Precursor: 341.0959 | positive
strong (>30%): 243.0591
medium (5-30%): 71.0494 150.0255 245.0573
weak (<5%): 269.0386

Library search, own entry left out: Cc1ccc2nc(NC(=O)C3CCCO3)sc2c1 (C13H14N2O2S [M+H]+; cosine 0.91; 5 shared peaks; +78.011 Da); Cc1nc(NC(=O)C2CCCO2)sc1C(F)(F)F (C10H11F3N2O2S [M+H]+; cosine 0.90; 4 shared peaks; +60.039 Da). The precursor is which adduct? [M+H]+. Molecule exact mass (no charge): 340.0882. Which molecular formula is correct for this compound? C18H16N2O3S. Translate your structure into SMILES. c1(Oc2ccccc2)ccc2nc(NC(=O)C3CCCO3)sc2c1. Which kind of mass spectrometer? Bruker timsTOF Pro 2. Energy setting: 40 eV. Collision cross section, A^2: 185.3.
